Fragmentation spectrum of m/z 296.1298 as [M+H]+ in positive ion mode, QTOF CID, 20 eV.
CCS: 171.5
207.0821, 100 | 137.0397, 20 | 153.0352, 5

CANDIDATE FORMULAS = C15H18FNO4 (+1.8 ppm), C13H23F2NS2 (-5.0 ppm), C10H21N3O5S (+7.9 ppm), C15H19ClFN3 (-8.9 ppm), C12H18N5O2P (+9.2 ppm); 26 CHNOPSFCl formulas within 10 ppm
FORMULA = C15H18FNO4
PRECURSOR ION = C15H19FNO4+
SMILES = CN(CC(=O)O)C(=O)c1ccc(F)c(COCC2CC2)c1
